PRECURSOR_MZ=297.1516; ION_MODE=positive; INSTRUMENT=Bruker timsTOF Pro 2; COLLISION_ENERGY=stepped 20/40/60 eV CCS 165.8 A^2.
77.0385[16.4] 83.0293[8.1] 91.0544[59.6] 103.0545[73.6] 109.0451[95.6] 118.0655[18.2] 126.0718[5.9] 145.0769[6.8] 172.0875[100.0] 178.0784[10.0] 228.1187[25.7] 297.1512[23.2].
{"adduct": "[M+H]+", "candidate_formulas": "C17H17FN4 (+2.0 ppm), C13H22F2O5 (+2.7 ppm), C12H26ClN2O2P (+7.7 ppm); 25 CHNOPSFCl formulas within 10 ppm", "formula": "C17H17FN4", "smiles": "Fc1ccccc1CNC(Cn1cncn1)c1ccccc1"}
